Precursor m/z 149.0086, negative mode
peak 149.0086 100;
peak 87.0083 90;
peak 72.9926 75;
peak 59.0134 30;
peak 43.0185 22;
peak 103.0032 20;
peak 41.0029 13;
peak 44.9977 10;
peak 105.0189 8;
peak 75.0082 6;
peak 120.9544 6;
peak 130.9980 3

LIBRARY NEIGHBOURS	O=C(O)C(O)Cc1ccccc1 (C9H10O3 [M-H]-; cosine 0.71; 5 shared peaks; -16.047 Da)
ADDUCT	[M-H]-
FORMULA	C4H6O6
PRECURSOR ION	C4H5O6-
NP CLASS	Fatty acids; Fatty Acids and Conjugates; Hydroxy fatty acids
GROUPS	carboxylic acid; alcohol
SMILES	O=C(O)C(O)C(O)C(=O)O
NAME	Tartaric acid
REPORTED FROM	Punica granatum, Vitis vinifera, Tamarindus indica and 3 more
INSTRUMENT	Orbitrap ID-X
COLLISION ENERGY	NCE 20/30/60 merged
